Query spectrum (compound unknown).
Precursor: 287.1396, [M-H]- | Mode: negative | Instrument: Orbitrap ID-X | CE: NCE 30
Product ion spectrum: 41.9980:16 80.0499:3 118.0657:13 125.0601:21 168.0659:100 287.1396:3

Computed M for [M-H]-: 287.1396 + 1.0073 = 288.1469
Candidate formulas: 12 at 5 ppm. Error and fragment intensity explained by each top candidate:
C14H22F2N2S -1.0 ppm, 76%
C16H20N2O3 -1.8 ppm, 100%
C7H22FN6O3P -2.2 ppm, 85%
C8H22ClFN6O2 -2.8 ppm, 66%
C9H20N8OS -4.2 ppm, 86%
Fragment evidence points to C16H20N2O3; deviation -1.8 ppm, 8 rings plus double bonds.
What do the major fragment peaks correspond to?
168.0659 C8H10NO3-, loss of C8H9N
125.0601 C7H9O2-, loss of C9H10N2O
118.0657 C8H8N-, loss of C8H11NO3
41.9980 CNO-, loss of C15H19NO2; cyanate
What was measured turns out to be O=C(NC1(C(=O)O)CCCCC1)N1CCc2ccccc21, i.e. C16H20N2O3.
